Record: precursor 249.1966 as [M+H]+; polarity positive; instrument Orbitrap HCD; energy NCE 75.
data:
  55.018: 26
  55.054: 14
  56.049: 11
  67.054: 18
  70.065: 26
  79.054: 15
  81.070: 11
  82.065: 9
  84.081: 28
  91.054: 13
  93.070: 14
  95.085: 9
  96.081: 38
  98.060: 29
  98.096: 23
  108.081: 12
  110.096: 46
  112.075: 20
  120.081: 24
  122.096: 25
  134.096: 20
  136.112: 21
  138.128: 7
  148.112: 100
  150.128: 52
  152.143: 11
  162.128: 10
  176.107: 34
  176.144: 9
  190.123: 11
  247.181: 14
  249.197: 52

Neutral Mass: 248.1889
Fragments: 176.107 C11H14NO+; 150.128 C10H16N+; 148.112 C10H14N+; 110.096 C7H12N+; 98.060 C5H8NO+; 96.081 C6H10N+; 84.081 C5H10N+; 55.018 C3H3O+
Formula: C15H24N2O
Rdbe: 5
Groups: lactam, tertiary amine, piperidine
Smiles: O=C1CCCC2C3CCCN4CCCC(CN12)C34
